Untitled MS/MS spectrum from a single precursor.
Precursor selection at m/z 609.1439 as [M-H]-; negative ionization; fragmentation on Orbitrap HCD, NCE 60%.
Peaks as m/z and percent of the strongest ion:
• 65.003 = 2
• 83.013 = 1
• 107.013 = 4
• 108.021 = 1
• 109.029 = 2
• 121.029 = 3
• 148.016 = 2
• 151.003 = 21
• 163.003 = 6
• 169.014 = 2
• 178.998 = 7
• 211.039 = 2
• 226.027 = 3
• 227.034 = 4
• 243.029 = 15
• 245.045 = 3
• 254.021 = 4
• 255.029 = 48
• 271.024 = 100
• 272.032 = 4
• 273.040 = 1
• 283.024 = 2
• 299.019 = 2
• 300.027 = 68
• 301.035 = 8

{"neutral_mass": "610.1534", "precursor_ion": "C27H29O16-", "fragments": "300.027 C15H8O7-, 271.024 C14H7O6-, 255.029 C14H7O5-", "diagnostic_ions": "151.003 = flavonoid A-ring RDA ion (1,3A-)", "formula": "C27H30O16", "rdbe": "13", "class": "Flavonoid glycosides", "np_class": "Shikimates and Phenylpropanoids / Flavonoids / Flavonols", "groups": "phenol; alcohol; glycoside; benzene ring", "smiles": "CC1OC(OCC2OC(Oc3c(-c4ccc(O)c(O)c4)oc4cc(O)cc(O)c4c3=O)C(O)C(O)C2O)C(O)C(O)C1O", "name": "RUTIN", "reported_from": "Hypericum perforatum, Styphnolobium japonicum and 668 more"}
